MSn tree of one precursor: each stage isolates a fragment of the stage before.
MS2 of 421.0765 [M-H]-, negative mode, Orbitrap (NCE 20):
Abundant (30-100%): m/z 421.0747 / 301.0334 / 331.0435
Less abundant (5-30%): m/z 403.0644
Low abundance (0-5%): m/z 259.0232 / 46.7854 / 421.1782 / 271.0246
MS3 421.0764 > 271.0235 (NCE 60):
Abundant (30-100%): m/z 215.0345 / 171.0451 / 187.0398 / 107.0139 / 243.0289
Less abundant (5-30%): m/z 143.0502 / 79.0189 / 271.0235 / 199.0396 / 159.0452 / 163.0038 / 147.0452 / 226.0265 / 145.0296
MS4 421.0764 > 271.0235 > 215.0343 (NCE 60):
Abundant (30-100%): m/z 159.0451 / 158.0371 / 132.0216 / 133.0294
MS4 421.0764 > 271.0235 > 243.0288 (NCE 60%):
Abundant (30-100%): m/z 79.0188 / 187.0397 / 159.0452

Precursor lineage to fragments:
C19H17O11- -(C5H10O5)-> C14H7O6- -(C2O2)-> C12H7O4-
C19H17O11- -(C5H10O5)-> C14H7O6- -(CO)-> C13H7O5-
Chemical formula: C19H18O11. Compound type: 1-benzopyrans. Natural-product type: Shikimates and Phenylpropanoids / Xanthones / Plant xanthones. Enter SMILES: O=c1c2cc(O)c(O)cc2oc2cc(O)c(C3OC(CO)C(O)C(O)C3O)c(O)c12. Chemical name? Mangiferin. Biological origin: Mangifera indica, Salacia reticulata, Hypericum sampsonii and others.
